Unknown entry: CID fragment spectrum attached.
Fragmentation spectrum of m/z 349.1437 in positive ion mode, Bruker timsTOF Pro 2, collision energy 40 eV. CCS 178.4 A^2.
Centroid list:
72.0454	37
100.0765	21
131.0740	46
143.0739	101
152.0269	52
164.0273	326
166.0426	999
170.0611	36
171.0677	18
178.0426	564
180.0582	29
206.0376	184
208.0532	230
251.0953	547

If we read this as [M+H]+, the neutral should be 349.1437 - 1.0073 = 348.1364 Da.
Accurate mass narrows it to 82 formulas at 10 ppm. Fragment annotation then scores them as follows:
C15H20N6O2S -1.2 ppm, 100%
C12H18F2N6O4 +1.9 ppm, 100%
C17H21ClN4O2 +3.2 ppm, 100%
C16H21N4O3P +3.7 ppm, 100%
Tie-break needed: C17H21ClN4O2 = C15H20N6O2S on fragment coverage. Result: C17H21ClN4O2 (+3.2 ppm, RDBE 9).
Reading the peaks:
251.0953 C13H16ClN2O+, loss of C4H6N2O
208.0532 C11H11ClNO+, loss of C6H11N3O
206.0376 C11H9ClNO+, loss of C6H13N3O
178.0426 C10H9ClN+, loss of C7H13N3O2
166.0426 C9H9ClN+, loss of C8H13N3O2
164.0273 C9H7ClN+, loss of C8H15N3O2
143.0739 C10H9N+, loss of C7H13ClN3O2
Fragment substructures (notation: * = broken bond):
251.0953 *CN1CC(CC(=O)N(C)C)c2cc(Cl)ccc21
206.0376 *CN1CC(CC(*)=O)c2cc(Cl)ccc21
178.0426 *CC1CN(C*)c2ccc(Cl)cc21
Answer: C17H21ClN4O2, CCc1nnc(CN2CC(CC(=O)N(C)C)c3cc(Cl)ccc32)o1
